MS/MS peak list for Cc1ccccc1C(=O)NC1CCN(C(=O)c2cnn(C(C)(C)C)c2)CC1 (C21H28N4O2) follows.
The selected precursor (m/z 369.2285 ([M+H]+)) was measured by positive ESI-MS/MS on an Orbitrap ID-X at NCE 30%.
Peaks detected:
tall [>30%]:
95.024 [C4H3N2O+] / 119.049 [C8H7O+] / 151.087 [C8H11N2O+]
medium [5-30%]:
84.081 [C5H10N+]
short [<5%]:
313.167 [C17H21N4O2+]
